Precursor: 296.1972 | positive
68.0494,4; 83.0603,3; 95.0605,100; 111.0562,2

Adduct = [M+H]+
Formula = C15H25N3O3
Precursor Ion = C15H26N3O3+
Groups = amide, morpholine, pyrazole
Smiles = CC(C)CC1COCCN1C(=O)COCc1ccnn1C
Name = 2-[(1-methyl-1H-pyrazol-5-yl)methoxy]-1-[(3S)-3-(2-methylpropyl)morpholin-4-yl]ethan-1-one
Instrument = Bruker timsTOF Pro 2
Collision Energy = 60 eV
Ccs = 175.2
